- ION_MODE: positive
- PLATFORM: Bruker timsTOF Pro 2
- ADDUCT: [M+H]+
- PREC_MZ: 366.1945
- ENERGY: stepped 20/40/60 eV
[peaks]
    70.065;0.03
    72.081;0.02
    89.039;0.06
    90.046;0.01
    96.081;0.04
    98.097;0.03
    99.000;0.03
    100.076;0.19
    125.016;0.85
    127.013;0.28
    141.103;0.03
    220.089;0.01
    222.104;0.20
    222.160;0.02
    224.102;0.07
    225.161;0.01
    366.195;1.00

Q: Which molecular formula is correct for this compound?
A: C19H28ClN3O2
Q: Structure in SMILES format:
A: CN1CCOC(C(=O)NCC2CCN(Cc3ccccc3Cl)CC2)C1
